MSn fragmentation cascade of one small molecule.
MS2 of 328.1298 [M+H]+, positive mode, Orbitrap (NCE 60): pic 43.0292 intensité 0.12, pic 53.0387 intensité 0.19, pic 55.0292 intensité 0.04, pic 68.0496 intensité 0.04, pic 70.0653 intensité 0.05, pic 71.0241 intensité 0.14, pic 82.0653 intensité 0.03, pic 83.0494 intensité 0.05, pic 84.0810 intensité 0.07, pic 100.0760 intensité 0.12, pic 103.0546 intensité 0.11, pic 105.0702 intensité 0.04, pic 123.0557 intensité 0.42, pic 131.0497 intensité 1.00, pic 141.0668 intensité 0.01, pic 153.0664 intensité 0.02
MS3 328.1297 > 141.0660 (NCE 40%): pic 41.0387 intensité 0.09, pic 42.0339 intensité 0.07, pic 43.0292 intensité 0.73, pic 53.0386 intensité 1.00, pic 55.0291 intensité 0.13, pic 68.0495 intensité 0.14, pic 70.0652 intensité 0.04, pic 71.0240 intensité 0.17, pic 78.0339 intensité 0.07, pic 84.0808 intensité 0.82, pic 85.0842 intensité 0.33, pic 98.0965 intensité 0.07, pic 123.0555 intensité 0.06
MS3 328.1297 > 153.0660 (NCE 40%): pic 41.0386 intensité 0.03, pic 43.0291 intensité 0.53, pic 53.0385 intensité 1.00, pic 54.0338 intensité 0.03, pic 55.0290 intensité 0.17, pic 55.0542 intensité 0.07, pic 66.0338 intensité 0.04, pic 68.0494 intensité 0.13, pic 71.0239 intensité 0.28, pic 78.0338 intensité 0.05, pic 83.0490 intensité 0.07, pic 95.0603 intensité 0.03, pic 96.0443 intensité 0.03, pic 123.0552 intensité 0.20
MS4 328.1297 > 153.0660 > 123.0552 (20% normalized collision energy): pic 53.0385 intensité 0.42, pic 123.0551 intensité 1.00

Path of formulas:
C17H18N3O4+ -(C11H9NO2)-> C6H9N2O2+
C17H18N3O4+ -(C10H9NO2)-> C7H9N2O2+ -(CH2O)-> C6H7N2O+
{"formula": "C17H17N3O4", "smiles": "O=C(Cc1coc2ccccc12)NC1(c2ncon2)CCOCC1"}
